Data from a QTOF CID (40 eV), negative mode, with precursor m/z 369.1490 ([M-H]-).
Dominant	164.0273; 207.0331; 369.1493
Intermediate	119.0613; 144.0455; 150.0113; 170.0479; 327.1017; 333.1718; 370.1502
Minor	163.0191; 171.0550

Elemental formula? C20H23ClN4O
Losses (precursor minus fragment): C3H6 (propene) to 327.1017
Functional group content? amide; benzene ring; indole; pyrazole; aryl chloride
What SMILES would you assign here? [nH]1cc(CC(=O)NC2CCCc3cn(C(C)C)nc32)c2c(Cl)cccc12
